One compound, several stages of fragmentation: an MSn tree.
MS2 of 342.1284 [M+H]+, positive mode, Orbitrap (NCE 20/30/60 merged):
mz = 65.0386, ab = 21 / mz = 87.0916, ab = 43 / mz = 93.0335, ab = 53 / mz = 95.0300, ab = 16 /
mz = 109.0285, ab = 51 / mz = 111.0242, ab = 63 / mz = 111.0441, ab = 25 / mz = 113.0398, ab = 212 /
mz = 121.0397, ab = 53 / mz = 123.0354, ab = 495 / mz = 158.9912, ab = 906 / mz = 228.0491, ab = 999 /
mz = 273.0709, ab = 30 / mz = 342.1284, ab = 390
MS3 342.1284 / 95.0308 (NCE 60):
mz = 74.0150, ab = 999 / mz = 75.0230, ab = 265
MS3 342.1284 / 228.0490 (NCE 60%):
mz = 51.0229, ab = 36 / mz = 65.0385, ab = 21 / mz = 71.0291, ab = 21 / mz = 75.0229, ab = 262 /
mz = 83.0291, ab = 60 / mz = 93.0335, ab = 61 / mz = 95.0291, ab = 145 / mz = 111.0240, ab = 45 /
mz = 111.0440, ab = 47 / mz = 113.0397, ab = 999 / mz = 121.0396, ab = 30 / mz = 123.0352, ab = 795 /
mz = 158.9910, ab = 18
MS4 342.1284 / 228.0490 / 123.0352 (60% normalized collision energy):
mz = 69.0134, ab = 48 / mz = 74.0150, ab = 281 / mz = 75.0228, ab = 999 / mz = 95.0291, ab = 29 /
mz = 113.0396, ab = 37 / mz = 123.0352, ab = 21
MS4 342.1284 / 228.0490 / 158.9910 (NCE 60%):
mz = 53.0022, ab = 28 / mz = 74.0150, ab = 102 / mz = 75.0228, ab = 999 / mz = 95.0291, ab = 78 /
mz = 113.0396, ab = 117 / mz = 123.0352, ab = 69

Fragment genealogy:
C15H21FN3O3S+, minus C5H10N2O gives C10H11FNO2S+, minus C7H2F gives C3H9NO2S+
C15H21FN3O3S+, minus C5H10N2O gives C10H11FNO2S+, minus C4H7N gives C6H4FO2S+
- Which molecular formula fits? C15H20FN3O3S
- Annotation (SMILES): O=C(C1CCCN1S(=O)(=O)c1ccccc1F)N1CCNCC1
